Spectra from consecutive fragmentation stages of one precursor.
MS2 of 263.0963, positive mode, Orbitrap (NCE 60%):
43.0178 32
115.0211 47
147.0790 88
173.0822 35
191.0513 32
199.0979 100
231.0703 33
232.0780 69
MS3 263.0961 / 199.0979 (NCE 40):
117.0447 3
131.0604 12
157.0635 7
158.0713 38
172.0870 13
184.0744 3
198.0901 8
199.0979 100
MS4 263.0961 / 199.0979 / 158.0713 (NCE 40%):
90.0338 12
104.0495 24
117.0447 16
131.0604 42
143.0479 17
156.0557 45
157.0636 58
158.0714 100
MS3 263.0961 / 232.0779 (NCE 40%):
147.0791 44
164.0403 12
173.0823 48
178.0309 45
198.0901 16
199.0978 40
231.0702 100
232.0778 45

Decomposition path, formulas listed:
C12H15N4OS+, minus CH4OS gives C11H11N4+, minus C2H3N gives C9H8N3+
C12H15N4OS+, minus CH3O gives C11H12N4S+
1. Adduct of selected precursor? [M+H]+
2. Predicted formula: C12H14N4OS
3. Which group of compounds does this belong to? Diazines / Pyrimidines and pyrimidine derivatives
4. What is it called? Thiochrome
5. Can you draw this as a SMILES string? CC1=C(CCO)SC2=Nc3nc(C)ncc3CN21
